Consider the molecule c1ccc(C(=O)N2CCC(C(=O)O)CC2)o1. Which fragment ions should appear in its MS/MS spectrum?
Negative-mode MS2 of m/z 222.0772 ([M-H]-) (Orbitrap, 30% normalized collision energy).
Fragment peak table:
mz:
222.077, 178.087, 150.092, 149.061, 118.030, 95.014, 67.019, 41.998
height:
498, 1000, 38, 87, 53, 37, 308, 59
